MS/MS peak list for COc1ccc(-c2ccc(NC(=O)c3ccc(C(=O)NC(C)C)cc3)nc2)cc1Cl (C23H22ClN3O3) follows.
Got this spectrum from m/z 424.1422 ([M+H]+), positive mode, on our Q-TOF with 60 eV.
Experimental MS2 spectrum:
{"peak_list": [[103.0184, 47, "C7H3O+"], [105.0340, 28, "C7H5O+"], [119.0734, 16, "C8H9N+"], [134.0972, 38, "C9H12N+"], [140.0500, 17], [147.0684, 19], [148.0399, 19, "C8H6NO2+"], [168.0450, 32, "C11H6NO+"], [183.0686, 100], [190.0870, 58, "C11H12NO2+"], [203.0141, 29], [218.0374, 19, "C12H9ClNO+"]]}
Ion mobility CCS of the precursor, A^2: 220.4
